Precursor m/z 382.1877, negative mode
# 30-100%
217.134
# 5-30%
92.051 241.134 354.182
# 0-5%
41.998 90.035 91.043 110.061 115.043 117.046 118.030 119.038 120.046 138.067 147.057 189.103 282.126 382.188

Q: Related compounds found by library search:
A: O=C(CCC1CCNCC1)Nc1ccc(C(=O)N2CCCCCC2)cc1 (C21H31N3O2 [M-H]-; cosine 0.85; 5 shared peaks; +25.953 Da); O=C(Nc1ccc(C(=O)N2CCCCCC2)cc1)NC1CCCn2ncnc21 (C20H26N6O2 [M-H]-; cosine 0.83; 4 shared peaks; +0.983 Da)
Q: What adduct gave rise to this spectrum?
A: [M-H]-
Q: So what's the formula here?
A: C20H25N5O3
Q: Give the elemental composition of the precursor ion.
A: C20H24N5O3-
Q: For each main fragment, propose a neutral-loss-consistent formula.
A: 217.134 C13H17N2O-, 92.051 C6H6N-, 41.998 CNO-
Q: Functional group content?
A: amide; benzene ring
Q: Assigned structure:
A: O=C(Nc1ccc(C(=O)N2CCCCCC2)cc1)c1cn(C2CCOC2)nn1
Q: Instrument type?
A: Orbitrap ID-X, MSn scans merged into one pseudo-MS2
Q: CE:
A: NCE 15/20/40/60 merged
